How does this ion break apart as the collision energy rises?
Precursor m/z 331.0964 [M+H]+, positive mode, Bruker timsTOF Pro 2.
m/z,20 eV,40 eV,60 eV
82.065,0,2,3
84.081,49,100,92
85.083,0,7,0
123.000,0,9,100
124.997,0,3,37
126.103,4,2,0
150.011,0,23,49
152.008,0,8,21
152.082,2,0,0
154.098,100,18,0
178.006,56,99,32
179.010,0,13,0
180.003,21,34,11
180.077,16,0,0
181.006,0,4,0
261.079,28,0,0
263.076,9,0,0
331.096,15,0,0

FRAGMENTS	261.079 C14H14ClN2O+; 180.077 C8H10N3O2+; 178.006 C9H5ClNO+; 154.098 C7H12N3O+; 150.011 C8H5ClN+; 84.081 C5H10N+
FORMULA	C16H15ClN4O2
NAME	5-chloro-2-[2-(1,2,4-oxadiazol-3-yl)piperidine-1-carbonyl]-1H-indole
SMILES	O=C(c1cc2cc(Cl)ccc2[nH]1)N1CCCCC1c1ncon1
